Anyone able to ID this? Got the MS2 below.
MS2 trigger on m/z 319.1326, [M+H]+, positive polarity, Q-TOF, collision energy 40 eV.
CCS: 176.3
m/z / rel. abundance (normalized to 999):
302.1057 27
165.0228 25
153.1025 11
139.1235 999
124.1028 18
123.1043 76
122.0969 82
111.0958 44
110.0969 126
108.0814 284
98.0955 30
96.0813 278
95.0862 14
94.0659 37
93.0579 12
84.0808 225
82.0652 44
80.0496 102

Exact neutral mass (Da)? 318.1247
Elemental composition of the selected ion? C16H20ClN4O+
What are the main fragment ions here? 139.1235 C8H15N2+; 123.1043 C8H13N+; 122.0969 C8H12N+; 110.0969 C7H12N+; 108.0814 C7H10N+; 96.0813 C6H10N+; 84.0808 C5H10N+; 80.0496 C5H6N+
Best-fit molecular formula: C16H19ClN4O
In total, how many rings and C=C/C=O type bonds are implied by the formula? 9
SMILES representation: Clc1cccc(-c2noc(CN3CCCC34CCNC4)n2)c1
